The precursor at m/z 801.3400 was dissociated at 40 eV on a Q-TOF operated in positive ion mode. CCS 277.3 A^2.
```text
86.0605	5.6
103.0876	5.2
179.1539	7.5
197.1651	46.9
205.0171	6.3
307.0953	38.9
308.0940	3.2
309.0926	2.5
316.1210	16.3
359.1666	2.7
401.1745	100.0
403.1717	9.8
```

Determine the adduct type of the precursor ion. [2M+H]+
Candidate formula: C21H25ClN4O2
Fragment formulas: 316.1210 C17H19ClN3O+, 307.0953 C14H16ClN4O2+, 205.0171 C10H6ClN2O+, 197.1651 C11H21N2O+, 179.1539 C11H19N2+, 86.0605 C4H8NO+
Can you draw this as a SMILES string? CC(=O)N1CCN(C(=O)c2c[nH]nc2-c2cccc(Cl)c2)CC12CCCCC2
